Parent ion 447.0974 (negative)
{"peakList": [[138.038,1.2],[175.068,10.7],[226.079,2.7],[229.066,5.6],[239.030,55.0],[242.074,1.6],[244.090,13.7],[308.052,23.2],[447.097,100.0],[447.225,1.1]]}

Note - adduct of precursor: [M-H]-. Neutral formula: C20H21FN4O3S2. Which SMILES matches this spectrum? CSc1ccccc1NC(=O)CN(C)S(=O)(=O)c1cnn(-c2ccc(F)cc2)c1C. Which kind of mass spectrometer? Bruker timsTOF Pro 2. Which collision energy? 20 eV. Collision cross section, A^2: 197.0.
